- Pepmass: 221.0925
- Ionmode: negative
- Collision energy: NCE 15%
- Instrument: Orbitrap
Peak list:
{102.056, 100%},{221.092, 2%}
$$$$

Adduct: [M-H]-. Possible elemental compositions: C6H15ClN6O (+0.9 ppm), C9H16F2N2S (-2.0 ppm), C11H14N2O3 (-3.0 ppm), C11H17ClF2 (+4.9 ppm). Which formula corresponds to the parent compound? C11H14N2O3. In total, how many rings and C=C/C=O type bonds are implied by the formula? 6. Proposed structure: c1cccc(NC(=O)NC(C)(C)C(=O)O)c1.
